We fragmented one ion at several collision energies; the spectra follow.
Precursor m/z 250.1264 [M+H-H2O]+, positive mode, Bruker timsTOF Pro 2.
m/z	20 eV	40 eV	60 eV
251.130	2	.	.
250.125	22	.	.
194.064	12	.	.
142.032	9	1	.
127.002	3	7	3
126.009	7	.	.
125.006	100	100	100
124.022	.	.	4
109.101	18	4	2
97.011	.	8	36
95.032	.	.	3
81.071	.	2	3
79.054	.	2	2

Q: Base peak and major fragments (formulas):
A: 194.064 C10H12NOS+; 125.006 C6H5OS+; 109.101 C8H13+; 97.011 C5H5S+
Q: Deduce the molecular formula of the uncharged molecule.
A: C14H21NO2S
Q: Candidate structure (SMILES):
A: Cc1ccc(C(=O)NC2CC(C)(C)OC2(C)C)s1
